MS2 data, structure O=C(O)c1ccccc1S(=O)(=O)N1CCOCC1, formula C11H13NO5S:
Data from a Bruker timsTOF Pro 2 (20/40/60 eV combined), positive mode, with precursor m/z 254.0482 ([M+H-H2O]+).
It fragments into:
254.0484: 100 "C11H12NO4S+"
77.0387: 51 "C6H5+"
168.9955: 44 "C7H5O3S+"
210.0221: 35 "C9H8NO3S+"
105.0336: 26 "C7H5O+"
102.0338: 12
85.0522: 12 "C4H7NO+"
91.0549: 9
